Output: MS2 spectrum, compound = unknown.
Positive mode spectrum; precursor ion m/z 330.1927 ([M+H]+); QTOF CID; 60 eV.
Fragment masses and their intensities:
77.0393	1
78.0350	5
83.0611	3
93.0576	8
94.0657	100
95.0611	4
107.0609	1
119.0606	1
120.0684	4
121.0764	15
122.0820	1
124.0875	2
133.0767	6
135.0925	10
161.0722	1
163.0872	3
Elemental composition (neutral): C17H23N5O2. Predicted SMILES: CN1C(=O)CCC(C(=O)NCc2ccn(C)c2)C1c1nccn1C.
